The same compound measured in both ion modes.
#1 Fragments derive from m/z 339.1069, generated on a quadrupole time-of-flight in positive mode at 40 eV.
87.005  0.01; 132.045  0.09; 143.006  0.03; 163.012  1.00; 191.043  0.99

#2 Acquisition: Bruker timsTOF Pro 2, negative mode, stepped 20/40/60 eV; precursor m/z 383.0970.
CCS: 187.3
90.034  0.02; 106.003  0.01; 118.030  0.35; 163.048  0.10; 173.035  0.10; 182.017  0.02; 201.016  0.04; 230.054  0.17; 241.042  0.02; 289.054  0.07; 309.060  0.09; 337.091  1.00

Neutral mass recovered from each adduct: 338.0996 from 339.1069 as [M+H]+, 338.0988 from 383.0970 as [M+HCOO]-.
formula	C15H13F3N4O2
fragments	from the [M+HCOO]- precursor, 337.091 C15H12F3N4O2-, 309.060 C13H8F3N4O2-, 173.035 C9H5N2O2-, 163.048 C6H6F3N2-, 118.030 C7H4NO-
name	N-[(1,3-benzoxazol-2-yl)methyl]-1-ethyl-3-(trifluoromethyl)-1H-pyrazole-4-carboxamide
smiles	CCn1cc(C(=O)NCc2nc3ccccc3o2)c(C(F)(F)F)n1
